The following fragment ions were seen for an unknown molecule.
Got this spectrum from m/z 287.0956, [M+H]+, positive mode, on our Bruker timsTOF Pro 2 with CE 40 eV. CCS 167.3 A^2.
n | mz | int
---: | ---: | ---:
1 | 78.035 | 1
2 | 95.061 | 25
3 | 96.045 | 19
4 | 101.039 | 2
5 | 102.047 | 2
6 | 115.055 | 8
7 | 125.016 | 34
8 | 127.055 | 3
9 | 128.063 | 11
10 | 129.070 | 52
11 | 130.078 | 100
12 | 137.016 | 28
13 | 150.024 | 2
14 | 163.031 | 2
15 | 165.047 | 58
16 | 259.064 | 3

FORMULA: C16H15ClN2O
SMILES: O=C(Nc1ccncc1)C1(c2ccccc2Cl)CCC1
